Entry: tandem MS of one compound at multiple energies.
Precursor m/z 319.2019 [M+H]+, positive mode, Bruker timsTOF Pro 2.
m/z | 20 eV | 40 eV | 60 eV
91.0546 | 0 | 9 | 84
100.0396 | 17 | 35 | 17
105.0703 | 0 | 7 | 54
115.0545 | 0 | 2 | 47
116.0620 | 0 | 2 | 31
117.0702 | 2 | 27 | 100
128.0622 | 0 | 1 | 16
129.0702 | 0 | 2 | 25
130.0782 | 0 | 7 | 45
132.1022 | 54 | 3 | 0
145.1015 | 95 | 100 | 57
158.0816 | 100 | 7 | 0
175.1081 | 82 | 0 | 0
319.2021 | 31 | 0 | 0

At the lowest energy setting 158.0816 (C7H12NO3+) is the base peak; at the highest, 117.0702 (C9H9+) is.
Interpreted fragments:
175.1081 C7H15N2O3+, 158.0816 C7H12NO3+, 145.1015 C11H13+, 132.1022 C6H14NO2+, 130.0782 C10H10+, 129.0702 C10H9+, 128.0622 C10H8+, 117.0702 C9H9+
State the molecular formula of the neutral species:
C18H26N2O3
Structural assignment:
COC1CN(C(=O)NC2CCC(C)c3ccccc32)CC1OC
